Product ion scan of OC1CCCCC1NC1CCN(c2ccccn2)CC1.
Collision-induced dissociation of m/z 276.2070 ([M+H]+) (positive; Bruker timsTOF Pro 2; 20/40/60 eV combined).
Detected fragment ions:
high, > 30 %: 107.061 161.108 276.208 | mid, 5–30 %: 78.034 133.076 | low, ≤ 5 %: 119.061 146.084
Collision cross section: 162.9
